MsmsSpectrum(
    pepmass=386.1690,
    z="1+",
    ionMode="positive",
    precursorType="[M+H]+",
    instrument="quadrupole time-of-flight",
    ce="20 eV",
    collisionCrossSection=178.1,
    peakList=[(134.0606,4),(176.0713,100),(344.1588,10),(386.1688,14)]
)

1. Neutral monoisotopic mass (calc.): 385.1613
2. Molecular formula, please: C18H22F3N3O3
3. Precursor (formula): C18H23F3N3O3+
4. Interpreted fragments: 344.1588 C16H21F3N3O2+, 134.0606 C8H8NO+
5. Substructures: amide; benzene ring; piperidine; trifluoromethyl
6. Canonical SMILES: CC(=O)Nc1cc(C(=O)NCC2CCN(C(=O)C(F)(F)F)CC2)ccc1C
